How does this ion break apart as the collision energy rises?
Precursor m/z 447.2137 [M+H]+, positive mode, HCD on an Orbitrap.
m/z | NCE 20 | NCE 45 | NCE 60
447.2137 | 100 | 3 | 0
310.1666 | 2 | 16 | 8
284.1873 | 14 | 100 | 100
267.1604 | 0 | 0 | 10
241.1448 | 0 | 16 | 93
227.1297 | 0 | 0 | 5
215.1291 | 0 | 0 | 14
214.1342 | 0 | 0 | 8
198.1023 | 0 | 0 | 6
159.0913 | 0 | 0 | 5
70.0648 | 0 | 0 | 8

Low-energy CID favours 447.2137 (C24H27N6O3+), whereas high-energy CID favours 284.1873 (C16H22N5+).
Question: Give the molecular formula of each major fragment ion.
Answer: 310.1666 C17H20N5O+, 284.1873 C16H22N5+, 267.1604 C16H19N4+, 241.1448 C14H17N4+, 215.1291 C12H15N4+
Question: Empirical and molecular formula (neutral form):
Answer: C24H26N6O3
Question: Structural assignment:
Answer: Cc1ccc(Nc2nc(C)cc(N3CCN(C(=O)Nc4ccc5c(c4)OCO5)CC3)n2)cc1
Question: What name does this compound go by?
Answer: N-(2H-1,3-BENZODIOXOL-5-YL)-4-{6-METHYL-2-[(4-METHYLPHENYL)AMINO]PYRIMIDIN-4-YL}PIPERAZINE-1-CARBOXAMIDE
